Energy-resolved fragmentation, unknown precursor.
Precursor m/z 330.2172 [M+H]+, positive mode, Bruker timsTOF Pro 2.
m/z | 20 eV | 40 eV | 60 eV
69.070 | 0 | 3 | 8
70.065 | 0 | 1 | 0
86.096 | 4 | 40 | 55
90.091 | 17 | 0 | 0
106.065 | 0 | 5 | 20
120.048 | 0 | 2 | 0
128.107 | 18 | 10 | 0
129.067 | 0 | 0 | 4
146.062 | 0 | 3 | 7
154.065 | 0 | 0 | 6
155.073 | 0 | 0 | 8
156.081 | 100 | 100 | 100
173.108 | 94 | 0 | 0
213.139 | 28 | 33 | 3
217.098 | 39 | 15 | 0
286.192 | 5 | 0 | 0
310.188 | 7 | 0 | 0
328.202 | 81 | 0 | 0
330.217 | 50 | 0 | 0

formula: C19H27N3O2
smiles: CCC(CO)NC(=O)Cc1ccc(NC2CCCC(C#N)C2)cc1
